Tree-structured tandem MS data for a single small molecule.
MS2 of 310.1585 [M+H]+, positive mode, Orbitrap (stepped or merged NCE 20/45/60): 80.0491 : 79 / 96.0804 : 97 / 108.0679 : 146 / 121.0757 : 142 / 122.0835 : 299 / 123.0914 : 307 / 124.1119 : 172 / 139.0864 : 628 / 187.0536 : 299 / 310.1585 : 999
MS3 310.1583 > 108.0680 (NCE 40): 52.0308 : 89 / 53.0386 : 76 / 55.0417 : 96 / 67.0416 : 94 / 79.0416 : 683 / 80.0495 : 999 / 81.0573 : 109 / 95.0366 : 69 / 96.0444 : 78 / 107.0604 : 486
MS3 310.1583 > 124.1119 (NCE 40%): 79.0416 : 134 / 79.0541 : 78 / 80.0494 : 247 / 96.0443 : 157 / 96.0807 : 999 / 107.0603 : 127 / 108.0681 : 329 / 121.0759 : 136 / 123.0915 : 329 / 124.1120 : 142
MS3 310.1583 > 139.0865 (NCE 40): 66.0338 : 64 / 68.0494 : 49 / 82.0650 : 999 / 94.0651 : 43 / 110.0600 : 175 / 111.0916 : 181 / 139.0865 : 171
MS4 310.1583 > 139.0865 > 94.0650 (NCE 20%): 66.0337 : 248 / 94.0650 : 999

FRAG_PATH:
C15H24N3O2S+ -(C9H16NO2S)-> C6H8N2+
C15H24N3O2S+ -(C7H10N2O2S)-> C8H14N+
FORMULA: C15H23N3O2S
NAME: 5-[(2-cyclobutylpyrrolidin-1-yl)sulfonyl]-N,N-dimethylpyridin-2-amine
SMILES: C1CCC1C1CCCN1S(=O)(=O)c1ccc(N(C)C)nc1
